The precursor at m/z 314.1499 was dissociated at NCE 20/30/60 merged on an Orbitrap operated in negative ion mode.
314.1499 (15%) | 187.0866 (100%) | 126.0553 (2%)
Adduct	[M-H]-
Neutral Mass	315.1583
Formula	C17H21N3O3
Rdbe	9
Smiles	C1CCC(CNC(=O)Nc2cc3c4c(c2)CCN4C(=O)CC3)O1
